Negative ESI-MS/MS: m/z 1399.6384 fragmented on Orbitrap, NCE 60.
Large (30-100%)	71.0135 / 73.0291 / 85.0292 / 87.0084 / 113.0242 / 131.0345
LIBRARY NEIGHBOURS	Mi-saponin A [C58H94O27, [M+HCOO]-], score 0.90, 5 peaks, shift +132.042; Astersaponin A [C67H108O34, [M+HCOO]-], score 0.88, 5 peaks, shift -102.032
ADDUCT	[M+HCOO]-
FORMULA	C63H102O31
FRAGMENTS	113.0242 C5H5O3-, 85.0292 C4H5O2-, 71.0135 C3H3O2-
CLASS	Terpene glycosides
NP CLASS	Terpenoids / Triterpenoids / Oleanane triterpenoids
GROUPS	ester, alcohol, glycoside
SMILES	CC1OC(OC2C(O)COC(OC3C(C)OC(OC4C(OC(=O)C56CCC(C)(C)CC5C5=CCC7C8(C)CC(O)C(OC9OC(CO)C(O)C(O)C9O)C(C)(CO)C8C(O)CC7(C)C5(C)CC6)OCC(O)C4O)C(O)C3OC3OCC(O)(CO)C3O)C2O)C(O)C(O)C1O
NAME	Mi-saponin B
